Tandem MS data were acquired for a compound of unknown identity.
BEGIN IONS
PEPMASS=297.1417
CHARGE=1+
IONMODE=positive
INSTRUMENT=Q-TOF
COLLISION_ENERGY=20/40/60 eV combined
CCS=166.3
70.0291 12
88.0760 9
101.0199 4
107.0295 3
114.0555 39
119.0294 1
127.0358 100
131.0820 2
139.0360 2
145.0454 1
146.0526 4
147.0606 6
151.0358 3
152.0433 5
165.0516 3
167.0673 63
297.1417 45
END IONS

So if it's [M+H]+, the molecule itself is 297.1417 - 1.0073 = 296.1344 Da.
My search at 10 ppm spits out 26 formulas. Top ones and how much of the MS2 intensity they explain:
C15H18F2N2O2 +2.7 ppm, 99%
C9H20N4O7 +4.1 ppm, 92%
C14H20N2O5 -9.4 ppm, 92%
Checked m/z 147.0606 again - fits C10H8F+ under C15H18F2N2O2, nothing fits under C9H20N4O7.
Formula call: C15H18F2N2O2 | +2.7 ppm | RDBE 7
The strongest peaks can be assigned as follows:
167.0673 C10H9F2+, loss of C5H10N2O2
165.0516 C10H7F2+, loss of C5H12N2O2
152.0433 C9H6F2+, loss of C6H13N2O2
147.0606 C10H8F+, loss of C5H11FN2O2
146.0526 C10H7F+, loss of C5H12FN2O2
127.0358 C7H5F2+, loss of C8H14N2O2
114.0555 C5H8NO2+, loss of C10H11F2N
88.0760 C4H10NO+, loss of C11H9F2NO
70.0291 C3H4NO+, loss of C12H15F2NO
Fragments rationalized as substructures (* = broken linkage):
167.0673 *C(c1cc(F)ccc1F)C1CC1
165.0516 *C(c1cc(F)ccc1F)C1CC1
127.0358 *C(*)c1cc(F)ccc1F
114.0555 *C(=O)N1CCOCC1
Note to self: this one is O=C(NC(c1cc(F)ccc1F)C1CC1)N1CCOCC1, C15H18F2N2O2.
